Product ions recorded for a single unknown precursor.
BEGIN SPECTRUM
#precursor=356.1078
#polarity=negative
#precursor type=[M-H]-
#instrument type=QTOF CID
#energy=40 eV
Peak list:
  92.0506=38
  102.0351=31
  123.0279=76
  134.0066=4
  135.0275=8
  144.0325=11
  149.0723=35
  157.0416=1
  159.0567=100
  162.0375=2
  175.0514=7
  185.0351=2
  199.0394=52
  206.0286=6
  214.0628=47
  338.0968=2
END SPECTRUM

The [M-H]- assignment implies a neutral mass of 356.1078 + 1.0073 = 357.1151 Da.
Formula: C18H19N3O3S, +1.0 ppm, RDBE 11 (one of 85 candidates at 10 ppm).
What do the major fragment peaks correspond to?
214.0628 C11H8N3O2-, loss of C7H10OS
159.0567 C9H7N2O-, loss of C9H11NO2S
149.0723 C8H9N2O-, loss of C10H9NO2S
123.0279 C7H7S-, loss of C11H11N3O3
92.0506 C6H6N-, loss of C12H12N2O3S
Bond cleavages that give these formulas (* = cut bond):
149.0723 *Nc1ccccc1C(=O)NC
123.0279 *c1cc2c(s1)CCC2
92.0506 *Nc1ccccc1*
The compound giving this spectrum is 2-[2-({4H,5H,6H-cyclopenta[b]thiophen-2-yl}formamido)acetamido]-N-methylbenzamide, C18H19N3O3S, SMILES CNC(=O)c1ccccc1NC(=O)CNC(=O)c1cc2c(s1)CCC2.
